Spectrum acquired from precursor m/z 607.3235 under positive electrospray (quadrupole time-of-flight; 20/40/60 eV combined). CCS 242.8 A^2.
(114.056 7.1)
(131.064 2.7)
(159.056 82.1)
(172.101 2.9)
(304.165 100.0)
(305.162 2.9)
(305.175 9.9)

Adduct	[2M+H]+
Neutral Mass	303.1583
Formula	C16H21N3O3
Fragments	304.165 C16H22N3O3+; 159.056 C9H7N2O+; 114.056 C5H8NO2+
Groups	amide; methoxy; benzene ring; morpholine; imidazole
Smiles	COCCC1COCCN1C(=O)c1ccc2c(c1)ncn2C
Name	5-[3-(2-methoxyethyl)morpholine-4-carbonyl]-1-methyl-1H-1,3-benzodiazole
